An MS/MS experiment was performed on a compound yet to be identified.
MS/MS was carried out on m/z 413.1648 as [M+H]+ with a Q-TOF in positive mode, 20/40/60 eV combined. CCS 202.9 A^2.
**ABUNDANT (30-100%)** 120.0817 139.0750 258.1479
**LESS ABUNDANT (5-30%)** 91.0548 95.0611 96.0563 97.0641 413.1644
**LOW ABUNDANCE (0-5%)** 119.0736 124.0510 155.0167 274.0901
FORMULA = C21H24N4O3S
NAME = N-(1-methyl-1H-pyrazol-4-yl)-3-[N-(4-methylphenyl)-4-methylbenzenesulfonamido]propanamide
SMILES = Cc1ccc(N(CCC(=O)Nc2cnn(C)c2)S(=O)(=O)c2ccc(C)cc2)cc1
